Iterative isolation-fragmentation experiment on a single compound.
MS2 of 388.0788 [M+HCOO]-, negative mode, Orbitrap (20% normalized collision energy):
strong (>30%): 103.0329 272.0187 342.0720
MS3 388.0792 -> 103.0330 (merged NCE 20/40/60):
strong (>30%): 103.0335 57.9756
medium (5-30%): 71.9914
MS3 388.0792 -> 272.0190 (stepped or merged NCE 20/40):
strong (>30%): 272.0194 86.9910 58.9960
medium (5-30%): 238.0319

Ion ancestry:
C15H16F2N3O5S- -(C12H9F2NO5)-> C3H7N2S-
Suggest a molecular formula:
C14H15F2N3O3S
Structure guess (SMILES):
CN=C1SC(CC(=O)Nc2ccc(OC(F)F)cc2)C(=O)N1C
